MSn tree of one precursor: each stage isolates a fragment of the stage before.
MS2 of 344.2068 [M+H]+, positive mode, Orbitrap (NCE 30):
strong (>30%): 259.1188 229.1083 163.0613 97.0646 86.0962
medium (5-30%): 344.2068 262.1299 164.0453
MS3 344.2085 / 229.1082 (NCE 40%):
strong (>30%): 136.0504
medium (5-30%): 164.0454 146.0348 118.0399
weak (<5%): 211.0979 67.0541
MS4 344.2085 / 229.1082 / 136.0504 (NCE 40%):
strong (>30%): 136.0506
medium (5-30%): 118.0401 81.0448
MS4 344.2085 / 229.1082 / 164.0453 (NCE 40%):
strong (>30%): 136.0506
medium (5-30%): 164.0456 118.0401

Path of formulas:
C18H26N5O2+, minus C6H13NO gives C12H13N4O+
Q: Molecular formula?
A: C18H25N5O2
Q: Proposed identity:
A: N-{[4-(piperidin-1-yl)oxan-4-yl]methyl}-3H-imidazo[4,5-b]pyridine-5-carboxamide
Q: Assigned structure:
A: O=C(NCC1(N2CCCCC2)CCOCC1)c1ccc2[nH]cnc2n1
